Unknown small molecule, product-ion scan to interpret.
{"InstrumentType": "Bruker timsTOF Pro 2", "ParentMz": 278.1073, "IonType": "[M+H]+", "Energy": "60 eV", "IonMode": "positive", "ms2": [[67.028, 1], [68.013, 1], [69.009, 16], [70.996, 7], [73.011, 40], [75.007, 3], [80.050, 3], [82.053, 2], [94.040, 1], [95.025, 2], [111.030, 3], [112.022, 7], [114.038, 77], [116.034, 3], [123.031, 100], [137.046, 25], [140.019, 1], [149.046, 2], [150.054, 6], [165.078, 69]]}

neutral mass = 277.0997
precursor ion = C12H16N5OS+
fragments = 165.078 C7H9N4O+; 123.031 C4H3N4O+; 114.038 C5H8NS+
formula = C12H15N5OS
rdbe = 8
groups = amide; thiazole
smiles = Cc1nc(C)c(C(=O)Nc2nnc3n2CCCC3)s1
